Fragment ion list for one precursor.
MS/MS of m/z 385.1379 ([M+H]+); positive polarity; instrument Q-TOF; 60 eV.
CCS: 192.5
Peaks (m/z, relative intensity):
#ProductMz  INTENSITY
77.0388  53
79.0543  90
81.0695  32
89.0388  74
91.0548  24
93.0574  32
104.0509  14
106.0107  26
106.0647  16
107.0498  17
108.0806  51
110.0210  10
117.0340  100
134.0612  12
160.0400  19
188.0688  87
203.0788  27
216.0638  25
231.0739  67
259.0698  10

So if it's [M+H]+, the molecule itself is 385.1379 - 1.0073 = 384.1306 Da.
Filtering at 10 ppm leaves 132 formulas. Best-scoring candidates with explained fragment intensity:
C13H17FN8O5 +0.1 ppm, 100%
C14H21N6O5P -1.3 ppm, 100%
C15H21ClN6O4 -1.7 ppm, 100%
C18H19F3N2O4 +2.4 ppm, 100%
Fragment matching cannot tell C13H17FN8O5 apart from C18H19F3N2O4; the correct formula is C18H19F3N2O4 (+2.4 ppm, RDBE 9).
Main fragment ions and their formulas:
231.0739 C10H10F3N2O+, loss of C8H10O3
188.0688 C9H9F3N+, loss of C9H11NO4
117.0340 C8H5O+, loss of C10H15F3N2O3
89.0388 C7H5+, loss of C11H15F3N2O4
79.0543 C6H7+, loss of C12H13F3N2O4
Conclusion: 6-({2-methyl-5-[(2,2,2-trifluoroethyl)carbamoyl]phenyl}carbamoyl)cyclohex-3-ene-1-carboxylic acid, C18H19F3N2O4, Cc1ccc(C(=O)NCC(F)(F)F)cc1NC(=O)C1CC=CCC1C(=O)O.
